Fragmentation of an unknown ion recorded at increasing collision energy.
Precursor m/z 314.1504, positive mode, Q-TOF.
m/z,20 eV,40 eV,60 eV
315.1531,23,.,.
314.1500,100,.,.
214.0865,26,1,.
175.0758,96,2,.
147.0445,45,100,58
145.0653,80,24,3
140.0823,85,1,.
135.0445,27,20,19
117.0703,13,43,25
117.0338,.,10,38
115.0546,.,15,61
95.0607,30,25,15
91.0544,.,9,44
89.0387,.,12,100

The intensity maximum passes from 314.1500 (C17H20N3O3+) at low energy to 89.0387 (C7H5+) at high energy.
- Selected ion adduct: [M+H]+
- Give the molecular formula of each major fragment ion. 214.0865 C13H12NO2+; 175.0758 C11H11O2+; 147.0445 C9H7O2+; 145.0653 C10H9O+; 140.0823 C6H10N3O+; 135.0445 C8H7O2+; 117.0703 C9H9+; 117.0338 C8H5O+
- So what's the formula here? C17H19N3O3
- In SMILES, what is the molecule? O=C(Cn1cc(C)cn1)NCC1(c2ccc3c(c2)OCO3)CC1
